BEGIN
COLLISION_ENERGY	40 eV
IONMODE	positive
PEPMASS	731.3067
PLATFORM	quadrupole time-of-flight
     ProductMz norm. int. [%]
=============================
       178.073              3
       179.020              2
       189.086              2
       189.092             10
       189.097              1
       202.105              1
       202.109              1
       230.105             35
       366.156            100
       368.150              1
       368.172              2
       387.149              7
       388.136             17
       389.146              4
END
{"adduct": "[2M+H]+", "formula": "C19H19N5O3", "fragments": "366.156 C19H20N5O3+, 230.105 C11H12N5O+, 189.092 C12H13O2+", "smiles": "N1(C(=O)c2nc3nccc(C)n3n2)CCCC1c1ccc2c(c1)OCCO2"}
